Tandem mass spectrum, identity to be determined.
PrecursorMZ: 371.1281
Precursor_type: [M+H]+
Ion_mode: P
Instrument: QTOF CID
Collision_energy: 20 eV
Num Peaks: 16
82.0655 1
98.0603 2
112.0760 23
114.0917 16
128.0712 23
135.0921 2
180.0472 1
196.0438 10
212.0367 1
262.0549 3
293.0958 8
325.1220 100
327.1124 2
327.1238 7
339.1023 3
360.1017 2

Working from [M+H]+: M = 371.1281 - 1.0073 = 370.1208 Da.
117 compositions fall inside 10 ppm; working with C16H22N2O6S (+2.6 ppm; RDBE 7).
Peak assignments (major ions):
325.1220 C15H21N2O4S+, loss of formic acid (or H2O + CO) (CH2O2)
196.0438 C9H10NO2S+, loss of C7H13NO4
128.0712 C6H10NO2+, loss of C10H13NO4S
114.0917 C6H12NO+, loss of C10H11NO5S
112.0760 C6H10NO+, loss of C10H13NO5S
In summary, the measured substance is COCC1(C(=O)O)CCCN1S(=O)(=O)c1cc(NC(C)=O)ccc1C, of composition C16H22N2O6S.
